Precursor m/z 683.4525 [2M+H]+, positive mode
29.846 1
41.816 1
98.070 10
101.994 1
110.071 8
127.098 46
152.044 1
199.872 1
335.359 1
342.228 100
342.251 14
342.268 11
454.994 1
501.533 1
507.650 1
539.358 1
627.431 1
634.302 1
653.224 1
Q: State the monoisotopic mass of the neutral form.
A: 341.2216
Q: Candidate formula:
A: C19H27N5O
Q: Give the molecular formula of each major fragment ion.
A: 342.228 C19H28N5O+; 127.098 C5H11N4+; 110.071 C5H8N3+; 98.070 C4H8N3+
Q: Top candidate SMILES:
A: C1(c2ccccc2)CCC(CNC(=O)NCc2nncn2CC)CC1
Q: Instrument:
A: Bruker timsTOF Pro 2
Q: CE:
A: stepped 20/40/60 eV
Q: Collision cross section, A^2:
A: 262.3
